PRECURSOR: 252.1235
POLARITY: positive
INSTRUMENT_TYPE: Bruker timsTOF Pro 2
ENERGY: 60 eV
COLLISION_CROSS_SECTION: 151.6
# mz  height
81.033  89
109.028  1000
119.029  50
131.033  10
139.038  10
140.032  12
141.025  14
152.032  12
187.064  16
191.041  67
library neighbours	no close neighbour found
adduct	[M+H]+
formula	C13H17NO4
precursor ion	C13H18NO4+
groups	carboxylic acid; amide; furan
smiles	Cc1ccoc1C(=O)N(CC(C)C(=O)O)C1CC1
